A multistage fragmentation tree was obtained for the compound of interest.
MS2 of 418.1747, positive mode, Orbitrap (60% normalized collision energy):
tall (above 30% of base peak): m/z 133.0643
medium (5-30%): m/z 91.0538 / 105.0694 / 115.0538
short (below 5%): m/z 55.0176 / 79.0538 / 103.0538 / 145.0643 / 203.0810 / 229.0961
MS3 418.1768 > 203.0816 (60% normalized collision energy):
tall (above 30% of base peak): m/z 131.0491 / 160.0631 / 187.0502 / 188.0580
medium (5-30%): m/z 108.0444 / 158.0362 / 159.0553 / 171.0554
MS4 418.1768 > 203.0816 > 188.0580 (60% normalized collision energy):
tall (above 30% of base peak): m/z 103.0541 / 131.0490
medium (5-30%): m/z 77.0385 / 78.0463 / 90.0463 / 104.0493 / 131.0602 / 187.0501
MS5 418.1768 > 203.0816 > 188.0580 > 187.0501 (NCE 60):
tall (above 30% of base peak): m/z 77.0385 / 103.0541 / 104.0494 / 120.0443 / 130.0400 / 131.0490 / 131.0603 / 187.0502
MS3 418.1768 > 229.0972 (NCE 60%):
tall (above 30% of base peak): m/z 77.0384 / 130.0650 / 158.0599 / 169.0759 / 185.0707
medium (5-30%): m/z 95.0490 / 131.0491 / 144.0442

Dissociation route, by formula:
C24H24N3O4+ -(C13H13NO2)-> C11H11N2O2+ -(CH3)-> C10H8N2O2+ -(H)-> C10H7N2O2+
C24H24N3O4+ -(C11H11NO2)-> C13H13N2O2+
Question: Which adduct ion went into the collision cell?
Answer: [M+H]+
Question: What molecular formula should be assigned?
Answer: C24H23N3O4
Question: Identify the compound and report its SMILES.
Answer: COc1ccccc1-c1ccc(=O)n(C2CN(C(=O)C3OCCc4ccccc43)C2)n1
